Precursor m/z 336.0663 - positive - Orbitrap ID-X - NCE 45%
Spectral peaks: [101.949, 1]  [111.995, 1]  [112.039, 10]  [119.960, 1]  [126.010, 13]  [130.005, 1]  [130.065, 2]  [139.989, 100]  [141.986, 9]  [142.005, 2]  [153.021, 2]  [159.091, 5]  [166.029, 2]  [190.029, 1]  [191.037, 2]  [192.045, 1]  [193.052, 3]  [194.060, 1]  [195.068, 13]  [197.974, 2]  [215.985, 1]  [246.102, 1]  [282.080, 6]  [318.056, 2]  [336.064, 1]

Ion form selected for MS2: [M+H]+
Which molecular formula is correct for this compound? C16H15Cl2N3O
Groups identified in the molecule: amide; aniline nitrogen; benzene ring; pyridine; pyrrolidine; aryl chloride
Putative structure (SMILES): O=C(Nc1cccc(Cl)c1N1CCCC1)c1cccnc1Cl
